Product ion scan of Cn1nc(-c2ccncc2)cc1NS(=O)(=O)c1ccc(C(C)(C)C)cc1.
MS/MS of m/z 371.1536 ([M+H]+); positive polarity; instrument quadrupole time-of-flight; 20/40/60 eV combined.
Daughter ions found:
msms <- data.frame(mz = c(173.0830, 371.1549, 174.0902, 146.0719, 79.0420, 133.0640),
  h = c(1.00, 0.64, 0.58, 0.10, 0.05, 0.02),
  ann = c("C9H9N4+", "C19H23N4O2S+", NA, "C8H8N3+", "C5H5N+", NA))
Collision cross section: 199.9
